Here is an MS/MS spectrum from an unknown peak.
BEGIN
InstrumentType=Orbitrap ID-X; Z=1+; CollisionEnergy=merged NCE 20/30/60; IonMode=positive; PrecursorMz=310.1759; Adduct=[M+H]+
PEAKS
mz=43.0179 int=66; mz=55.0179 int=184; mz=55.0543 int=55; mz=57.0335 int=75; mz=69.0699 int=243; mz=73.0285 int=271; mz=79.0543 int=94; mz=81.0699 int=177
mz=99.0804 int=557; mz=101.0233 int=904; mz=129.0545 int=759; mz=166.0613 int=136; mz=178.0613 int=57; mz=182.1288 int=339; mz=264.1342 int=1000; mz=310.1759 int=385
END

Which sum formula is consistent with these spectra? C15H23N3O4
Suggested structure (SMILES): O(CC)C(=O)CCC(=O)Nc1cnn(CC2CCOCC2)c1
